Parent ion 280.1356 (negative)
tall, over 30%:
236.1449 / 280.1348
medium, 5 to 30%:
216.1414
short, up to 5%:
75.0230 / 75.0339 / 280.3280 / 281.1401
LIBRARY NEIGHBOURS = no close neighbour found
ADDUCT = [M-H]-
NEUTRAL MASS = 281.1427
FORMULA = C15H20FNO3
FRAGMENTS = 236.1449 C14H19FNO-
NEUTRAL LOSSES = CO2 (carbon dioxide) to 236.1449
SMILES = CCN(Cc1ccc(C(=O)O)cc1F)CC1CCOC1
INSTRUMENT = Bruker timsTOF Pro 2
COLLISION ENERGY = 20/40/60 eV combined
CCS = 186.8
